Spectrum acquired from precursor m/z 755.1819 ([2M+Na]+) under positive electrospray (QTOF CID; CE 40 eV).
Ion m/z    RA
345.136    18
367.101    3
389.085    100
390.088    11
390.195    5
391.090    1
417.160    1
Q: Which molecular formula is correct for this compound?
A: C16H16F2N4O2S
